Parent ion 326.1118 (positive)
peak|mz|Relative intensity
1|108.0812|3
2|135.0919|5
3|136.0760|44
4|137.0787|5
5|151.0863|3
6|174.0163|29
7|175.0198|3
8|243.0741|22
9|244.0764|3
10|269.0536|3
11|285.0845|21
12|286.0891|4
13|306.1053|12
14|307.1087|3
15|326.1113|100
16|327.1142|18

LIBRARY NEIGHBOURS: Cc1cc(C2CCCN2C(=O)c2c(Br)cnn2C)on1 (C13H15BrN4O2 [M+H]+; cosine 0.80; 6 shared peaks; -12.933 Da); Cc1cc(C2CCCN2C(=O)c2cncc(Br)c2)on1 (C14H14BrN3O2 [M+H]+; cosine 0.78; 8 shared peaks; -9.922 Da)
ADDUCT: [M+H]+
FORMULA: C15H14F3N3O2
RDBE: 9
SMILES: Cc1cc(C2CCCN2C(=O)c2ccc(C(F)(F)F)nc2)on1
NAME: 5-[2-(3-methyl-1,2-oxazol-5-yl)pyrrolidine-1-carbonyl]-2-(trifluoromethyl)pyridine
INSTRUMENT: Bruker timsTOF Pro 2
COLLISION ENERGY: 20 eV
CCS: 167.0
